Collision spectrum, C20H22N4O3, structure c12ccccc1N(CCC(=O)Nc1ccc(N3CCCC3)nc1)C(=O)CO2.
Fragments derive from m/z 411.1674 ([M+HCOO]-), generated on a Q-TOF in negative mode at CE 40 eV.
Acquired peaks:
93.0349	7
120.0450	20
120.0535	11
148.0396	100
149.0479	7
365.1602	4
